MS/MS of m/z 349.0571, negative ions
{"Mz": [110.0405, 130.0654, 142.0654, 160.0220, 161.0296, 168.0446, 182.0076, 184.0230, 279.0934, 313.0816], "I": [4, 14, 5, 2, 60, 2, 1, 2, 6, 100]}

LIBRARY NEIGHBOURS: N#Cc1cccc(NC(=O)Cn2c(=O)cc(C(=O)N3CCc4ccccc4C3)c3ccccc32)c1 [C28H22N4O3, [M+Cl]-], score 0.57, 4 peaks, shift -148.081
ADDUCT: [M+Cl]-
FORMULA: C17H15FN2OS
FRAGMENTS: 130.0654 C9H8N-; 110.0405 C6H5FN-
SMILES: Cc1[nH]c2ccccc2c1SCC(=O)Nc1ccc(F)cc1
INSTRUMENT: Orbitrap ID-X
COLLISION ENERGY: NCE 15/20/60 merged
